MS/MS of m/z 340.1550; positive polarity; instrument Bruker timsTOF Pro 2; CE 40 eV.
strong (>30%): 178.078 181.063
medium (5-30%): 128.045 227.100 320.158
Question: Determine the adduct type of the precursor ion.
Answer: [M+H]+
Question: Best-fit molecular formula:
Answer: C20H21NO4
Question: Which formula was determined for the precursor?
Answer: C20H22NO4+
Question: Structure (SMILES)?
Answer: COc1ccccc1-c1ccc(C(C)NC(=O)C2(C(=O)O)CC2)cc1
